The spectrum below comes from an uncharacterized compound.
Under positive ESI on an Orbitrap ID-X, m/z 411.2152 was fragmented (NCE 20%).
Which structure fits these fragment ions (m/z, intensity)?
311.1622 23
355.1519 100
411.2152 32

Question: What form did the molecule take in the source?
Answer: [M+H]+
Question: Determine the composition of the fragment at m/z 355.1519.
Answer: C17H19N6O3+
Question: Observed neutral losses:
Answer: C4H8 (butene) to 355.1519; C5H8O2 (a Boc group, as isobutene + CO2) to 311.1622
Question: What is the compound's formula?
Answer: C21H26N6O3
Question: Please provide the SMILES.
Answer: C(N)(=O)c1ccc(-c2cnc3ccc(NCCN(C)C(=O)OC(C)(C)C)nn23)cc1
